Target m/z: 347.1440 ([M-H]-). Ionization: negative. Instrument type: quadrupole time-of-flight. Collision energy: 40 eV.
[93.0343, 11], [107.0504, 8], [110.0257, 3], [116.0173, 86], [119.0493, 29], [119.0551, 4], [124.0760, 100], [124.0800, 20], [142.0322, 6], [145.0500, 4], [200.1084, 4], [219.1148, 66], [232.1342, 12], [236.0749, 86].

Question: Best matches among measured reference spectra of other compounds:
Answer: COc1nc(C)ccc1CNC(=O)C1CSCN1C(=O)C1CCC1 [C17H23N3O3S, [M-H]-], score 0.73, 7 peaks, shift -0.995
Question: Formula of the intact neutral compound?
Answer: C18H24N2O3S
Question: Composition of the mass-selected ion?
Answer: C18H23N2O3S-
Question: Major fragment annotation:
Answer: 236.0749 C12H14NO2S-, 124.0760 C7H10NO-, 116.0173 C4H6NOS-
Question: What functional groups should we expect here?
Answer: amide, methoxy, thioether, benzene ring
Question: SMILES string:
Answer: CC(NC(=O)C1CSCN1C(=O)C1CCC1)c1ccccc1OC
